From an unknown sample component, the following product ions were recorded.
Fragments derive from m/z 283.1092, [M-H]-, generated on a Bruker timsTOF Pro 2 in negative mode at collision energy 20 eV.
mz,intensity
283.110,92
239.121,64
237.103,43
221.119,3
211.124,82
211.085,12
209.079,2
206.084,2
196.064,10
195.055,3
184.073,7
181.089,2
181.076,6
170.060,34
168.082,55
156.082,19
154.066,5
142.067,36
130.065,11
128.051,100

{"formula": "C16H16N2O3", "smiles": "C(=O)(O)C(C)N(C(=O)c1cccc2ccncc12)C1CC1", "name": "2-[N-cyclopropyl-1-(isoquinolin-8-yl)formamido]propanoic acid"}
